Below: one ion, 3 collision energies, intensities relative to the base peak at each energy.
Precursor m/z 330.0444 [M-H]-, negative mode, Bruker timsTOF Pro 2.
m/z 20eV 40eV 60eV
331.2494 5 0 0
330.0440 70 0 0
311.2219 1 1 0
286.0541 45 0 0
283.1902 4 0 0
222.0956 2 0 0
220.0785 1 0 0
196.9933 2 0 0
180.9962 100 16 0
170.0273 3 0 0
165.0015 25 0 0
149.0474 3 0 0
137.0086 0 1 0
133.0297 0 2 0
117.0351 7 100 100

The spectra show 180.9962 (C8H5O3S-) as the strongest signal at low energy, with 117.0351 (C8H5O-) taking its place at high energy.
What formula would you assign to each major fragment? 286.0541 C15H12NO3S-, 180.9962 C8H5O3S-, 165.0015 C8H5O2S-, 117.0351 C8H5O-. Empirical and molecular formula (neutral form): C16H13NO5S. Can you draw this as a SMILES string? CN(c1ccc(C(=O)O)cc1)S(=O)(=O)c1cc2ccccc2o1.
